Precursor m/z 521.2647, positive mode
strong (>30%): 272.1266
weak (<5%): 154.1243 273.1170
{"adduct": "[2M+Na]+", "formula": "C14H19NO3", "name": "2-[(4-tert-butylphenyl)formamido]propanoic acid", "smiles": "CC(NC(=O)c1ccc(C(C)(C)C)cc1)C(=O)O", "instrument": "Bruker timsTOF Pro 2", "collision_energy": "40 eV", "ccs": "243.4"}
